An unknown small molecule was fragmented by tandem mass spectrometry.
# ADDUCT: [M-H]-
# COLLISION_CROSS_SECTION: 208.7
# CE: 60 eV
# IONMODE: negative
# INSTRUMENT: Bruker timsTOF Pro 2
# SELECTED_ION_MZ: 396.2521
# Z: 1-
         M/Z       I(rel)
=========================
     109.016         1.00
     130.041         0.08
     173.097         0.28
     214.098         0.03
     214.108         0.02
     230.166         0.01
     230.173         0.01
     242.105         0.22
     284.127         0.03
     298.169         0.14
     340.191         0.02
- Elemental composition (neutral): C21H31N7O
- Substructure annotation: amide; pyridine; pyrazole
- Propose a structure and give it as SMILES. Cc1nn(C(C)(C)C)c2nc(C(C)C)cc(C(=O)Nc3ncnn3C(C)(C)C)c12
